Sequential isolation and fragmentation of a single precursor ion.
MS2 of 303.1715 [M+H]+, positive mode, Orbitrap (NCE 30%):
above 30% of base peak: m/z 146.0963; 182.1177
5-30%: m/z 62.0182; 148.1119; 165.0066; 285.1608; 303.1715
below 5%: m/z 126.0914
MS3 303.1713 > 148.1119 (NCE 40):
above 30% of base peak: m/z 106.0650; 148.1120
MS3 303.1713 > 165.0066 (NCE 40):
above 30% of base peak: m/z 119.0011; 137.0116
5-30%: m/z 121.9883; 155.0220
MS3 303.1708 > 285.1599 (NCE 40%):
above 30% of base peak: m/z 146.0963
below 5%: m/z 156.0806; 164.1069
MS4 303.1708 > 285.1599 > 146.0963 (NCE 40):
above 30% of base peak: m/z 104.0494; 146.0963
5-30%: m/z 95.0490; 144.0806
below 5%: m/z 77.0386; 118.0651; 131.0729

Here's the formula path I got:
C17H23N2O3+ -(C7H9NO3)-> C10H14N+
C17H23N2O3+ -(H2O)-> C17H21N2O2+ -(C7H9NO2)-> C10H12N+
Chemical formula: C17H22N2O3. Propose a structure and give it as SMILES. O=C(O)C1CCCN(C2CCCN(c3ccccc3)C2=O)C1.
